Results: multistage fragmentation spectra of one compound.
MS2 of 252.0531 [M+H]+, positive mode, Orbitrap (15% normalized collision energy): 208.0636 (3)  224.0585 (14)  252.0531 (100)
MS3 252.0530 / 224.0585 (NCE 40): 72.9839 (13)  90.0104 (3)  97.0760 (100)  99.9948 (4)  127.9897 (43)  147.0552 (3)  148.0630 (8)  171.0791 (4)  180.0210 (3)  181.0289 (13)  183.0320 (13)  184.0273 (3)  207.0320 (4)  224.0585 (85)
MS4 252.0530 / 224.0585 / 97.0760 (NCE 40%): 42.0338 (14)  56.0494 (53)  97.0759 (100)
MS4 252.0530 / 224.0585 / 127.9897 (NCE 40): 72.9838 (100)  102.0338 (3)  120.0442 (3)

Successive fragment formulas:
C11H11ClN3O2+, minus CO gives C10H11ClN3O+, minus C5H2ClNO gives C5H9N2+
C11H11ClN3O2+, minus CO gives C10H11ClN3O+, minus C5H8N2 gives C5H3ClNO+
- Molecular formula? C11H10ClN3O2
- Canonical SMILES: Cc1cc(C)n(-c2ccc(Cl)c(C(=O)O)n2)n1
